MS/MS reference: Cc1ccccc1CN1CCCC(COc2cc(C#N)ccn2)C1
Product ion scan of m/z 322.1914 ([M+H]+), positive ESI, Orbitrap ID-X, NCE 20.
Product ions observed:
- 322.1919[1.00] C20H24N3O+
- 105.0699[0.90] C8H9+
- 202.1593[0.81] C14H20N+
- 98.0964[0.07] C6H12N+
- 96.0807[0.03] C6H10N+
